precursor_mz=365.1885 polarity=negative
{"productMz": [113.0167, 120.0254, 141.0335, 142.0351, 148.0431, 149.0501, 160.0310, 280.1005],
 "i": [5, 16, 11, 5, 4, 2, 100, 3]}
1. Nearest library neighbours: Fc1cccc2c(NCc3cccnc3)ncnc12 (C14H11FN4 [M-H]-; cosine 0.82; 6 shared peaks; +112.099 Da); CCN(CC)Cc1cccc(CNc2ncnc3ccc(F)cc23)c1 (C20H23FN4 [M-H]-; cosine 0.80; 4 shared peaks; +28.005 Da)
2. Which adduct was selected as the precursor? [M-H]-
3. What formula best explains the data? C20H23FN6
4. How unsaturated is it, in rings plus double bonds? 12
5. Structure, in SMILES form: CCN1CCN(c2ccc(CNc3ncnc4c(F)cccc34)cn2)CC1
6. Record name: N-{[6-(4-ethylpiperazin-1-yl)pyridin-3-yl]methyl}-8-fluoroquinazolin-4-amine
7. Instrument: Bruker timsTOF Pro 2
8. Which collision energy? 60 eV
9. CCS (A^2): 201.5
